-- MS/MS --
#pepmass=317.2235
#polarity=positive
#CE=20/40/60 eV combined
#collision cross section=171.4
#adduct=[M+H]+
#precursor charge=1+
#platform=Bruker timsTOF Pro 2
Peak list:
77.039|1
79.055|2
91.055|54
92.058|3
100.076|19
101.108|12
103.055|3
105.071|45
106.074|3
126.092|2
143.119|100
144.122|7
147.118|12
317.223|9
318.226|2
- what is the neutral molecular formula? C19H28N2O2
- Which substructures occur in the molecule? amide, benzene ring
- What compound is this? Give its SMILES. CCC(C)C(C(=O)N1CCCN(C(C)=O)CC1)c1ccccc1
- Name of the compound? 1-(4-acetyl-1,4-diazepan-1-yl)-3-methyl-2-phenylpentan-1-one
